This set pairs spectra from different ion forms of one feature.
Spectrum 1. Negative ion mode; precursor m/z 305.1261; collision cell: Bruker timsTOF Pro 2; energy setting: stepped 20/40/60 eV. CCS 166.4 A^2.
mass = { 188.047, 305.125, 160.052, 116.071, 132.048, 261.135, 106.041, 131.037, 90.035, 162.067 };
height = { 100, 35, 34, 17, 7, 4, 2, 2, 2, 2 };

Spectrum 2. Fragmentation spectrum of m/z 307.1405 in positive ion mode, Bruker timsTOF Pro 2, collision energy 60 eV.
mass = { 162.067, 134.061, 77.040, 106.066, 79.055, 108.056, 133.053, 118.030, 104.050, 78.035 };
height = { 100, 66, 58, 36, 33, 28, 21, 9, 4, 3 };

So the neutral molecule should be 306.1334 from 305.1261 as [M-H]-; 306.1332 from 307.1405 as [M+H]+.
{"formula": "C14H18N4O4", "fragments": "from the [M+H]+ precursor, 162.067 C8H8N3O+, 108.056 C5H6N3+, 78.035 C5H4N+", "smiles": "Cc1[nH]c2ccnn2c(=O)c1CC(=O)NC(C(=O)O)C(C)C"}
